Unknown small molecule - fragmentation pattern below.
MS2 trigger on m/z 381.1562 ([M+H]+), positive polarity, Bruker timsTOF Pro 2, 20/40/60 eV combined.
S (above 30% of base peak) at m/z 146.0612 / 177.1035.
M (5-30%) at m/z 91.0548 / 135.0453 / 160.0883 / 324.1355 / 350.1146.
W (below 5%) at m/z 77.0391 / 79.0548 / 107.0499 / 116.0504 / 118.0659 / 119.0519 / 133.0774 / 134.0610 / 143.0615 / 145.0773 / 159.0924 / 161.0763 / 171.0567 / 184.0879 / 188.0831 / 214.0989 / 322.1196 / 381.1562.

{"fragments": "350.1146 C19H16N3O4+, 177.1035 C10H13N2O+, 146.0612 C9H8NO+, 135.0453 C8H7O2+, 91.0548 C7H7+", "formula": "C20H20N4O4", "smiles": "CNC(=O)c1cc(C)ccc1NCc1noc(C2COc3ccccc3O2)n1"}
